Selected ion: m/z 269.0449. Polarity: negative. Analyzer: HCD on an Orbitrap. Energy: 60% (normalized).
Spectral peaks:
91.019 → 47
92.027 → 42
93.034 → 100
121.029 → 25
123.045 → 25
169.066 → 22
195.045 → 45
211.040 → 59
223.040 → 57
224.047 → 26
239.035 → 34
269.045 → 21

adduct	[M-H]-
neutral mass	270.0528
precursor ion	C15H9O5-
formula	C15H10O5
np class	Shikimates and Phenylpropanoids > Flavonoids > Flavonols
groups	phenol, benzene ring
smiles	O=c1c(O)c(-c2ccc(O)cc2)oc2cc(O)ccc12
name	3,7,4'-Trihydroxyflavone
